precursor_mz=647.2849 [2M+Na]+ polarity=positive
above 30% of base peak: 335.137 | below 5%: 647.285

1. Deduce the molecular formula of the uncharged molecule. C18H20N2O3
2. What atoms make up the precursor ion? C36H40N4NaO6+
3. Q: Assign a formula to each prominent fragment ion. 335.137 C18H20N2NaO3+
4. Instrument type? Bruker timsTOF Pro 2
5. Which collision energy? 20 eV
6. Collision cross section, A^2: 251.2
